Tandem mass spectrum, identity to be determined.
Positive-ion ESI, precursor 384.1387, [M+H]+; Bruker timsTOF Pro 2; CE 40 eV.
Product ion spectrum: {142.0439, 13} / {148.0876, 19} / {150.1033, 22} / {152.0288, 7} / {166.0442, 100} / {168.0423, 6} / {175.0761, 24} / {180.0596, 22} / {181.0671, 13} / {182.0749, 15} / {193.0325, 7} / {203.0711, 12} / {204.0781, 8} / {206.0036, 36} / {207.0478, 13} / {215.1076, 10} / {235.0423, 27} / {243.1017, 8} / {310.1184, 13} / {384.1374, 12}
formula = C20H21N3O3S
smiles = CCc1cc2c(CSc3nnc(C4CC4)n3C3CC3)cc(=O)oc2cc1O
